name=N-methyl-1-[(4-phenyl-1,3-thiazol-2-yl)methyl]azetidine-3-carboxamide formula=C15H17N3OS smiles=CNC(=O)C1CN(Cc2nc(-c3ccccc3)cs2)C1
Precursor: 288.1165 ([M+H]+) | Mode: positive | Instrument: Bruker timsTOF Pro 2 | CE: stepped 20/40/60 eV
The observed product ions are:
68.051 (74), 86.061 (41), 90.046 (22), 98.061 (53), 127.087 (999), 134.019 (676), 162.038 (35), 174.038 (440), 203.065 (152), 288.118 (677)
Collision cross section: 235.9
